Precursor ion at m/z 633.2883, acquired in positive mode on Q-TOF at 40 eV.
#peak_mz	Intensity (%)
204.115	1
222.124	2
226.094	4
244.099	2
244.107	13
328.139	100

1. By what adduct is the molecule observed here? [2M+Na]+
2. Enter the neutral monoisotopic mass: 305.1488
3. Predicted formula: C14H19N5O3
4. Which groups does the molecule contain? alcohol; tertiary amine; pyrrolidine; pyrimidine
5. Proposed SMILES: CCc1cc(O)nc(CN2CC(O)CC2c2nc(C)no2)n1
6. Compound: 6-ethyl-2-{[(2R,4R)-4-hydroxy-2-(3-methyl-1,2,4-oxadiazol-5-yl)pyrrolidin-1-yl]methyl}pyrimidin-4-ol
